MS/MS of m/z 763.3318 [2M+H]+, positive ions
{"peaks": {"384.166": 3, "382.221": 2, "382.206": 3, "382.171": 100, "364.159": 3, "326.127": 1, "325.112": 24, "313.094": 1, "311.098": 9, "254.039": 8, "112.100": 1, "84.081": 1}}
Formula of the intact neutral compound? C20H23N5OS. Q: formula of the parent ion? C40H47N10O2S2+. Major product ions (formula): 382.171 C20H24N5OS+; 364.159 C20H22N5S+; 325.112 C17H17N4OS+; 254.039 C13H8N3OS+. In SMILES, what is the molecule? CC1CN(C(=O)c2csc(-c3cnn(-c4ccccc4)c3)n2)C(C)CN1C. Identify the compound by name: 1,2,5-trimethyl-4-[2-(1-phenyl-1H-pyrazol-4-yl)-1,3-thiazole-4-carbonyl]piperazine. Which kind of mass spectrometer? Bruker timsTOF Pro 2. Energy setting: 20/40/60 eV combined. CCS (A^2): 276.7.
